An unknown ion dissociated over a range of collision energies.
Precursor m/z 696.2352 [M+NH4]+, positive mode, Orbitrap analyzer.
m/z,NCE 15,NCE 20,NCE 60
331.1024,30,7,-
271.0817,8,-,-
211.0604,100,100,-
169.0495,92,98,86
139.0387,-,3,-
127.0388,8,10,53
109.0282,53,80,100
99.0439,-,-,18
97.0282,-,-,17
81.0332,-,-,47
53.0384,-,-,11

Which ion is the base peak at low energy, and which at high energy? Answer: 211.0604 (C10H11O5+) and 109.0282 (C6H5O2+), respectively.
1. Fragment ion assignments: 331.1024 C14H19O9+, 211.0604 C10H11O5+, 169.0495 C8H9O4+, 127.0388 C6H7O3+, 109.0282 C6H5O2+, 99.0439 C5H7O2+, 97.0282 C5H5O2+, 81.0332 C5H5O+
2. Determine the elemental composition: C28H38O19
3. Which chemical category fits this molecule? Organic oxygen compounds > Organooxygen compounds > Carbohydrates and carbohydrate conjugates
4. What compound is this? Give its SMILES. O=C(C)OC1C(OC2(COC(C)=O)OC(COC(C)=O)C(OC(C)=O)C2OC(C)=O)OC(COC(C)=O)C(OC(C)=O)C1OC(C)=O
5. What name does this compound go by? Sucrose octaacetate
